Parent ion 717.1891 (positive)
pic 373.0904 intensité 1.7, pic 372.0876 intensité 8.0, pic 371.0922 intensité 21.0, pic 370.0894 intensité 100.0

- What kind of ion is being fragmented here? [2M+Na]+
- What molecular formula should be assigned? C18H18FNO3S
- Instrument: Bruker timsTOF Pro 2
- Energy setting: 20 eV
- CCS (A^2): 252.2
